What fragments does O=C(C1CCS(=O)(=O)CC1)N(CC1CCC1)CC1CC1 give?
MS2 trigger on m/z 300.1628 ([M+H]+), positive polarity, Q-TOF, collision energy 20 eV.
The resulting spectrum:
133.0327 14
140.1444 11
161.0276 48
163.0235 3
178.0544 6
232.1007 23
246.1163 28
248.1147 2
300.1635 100
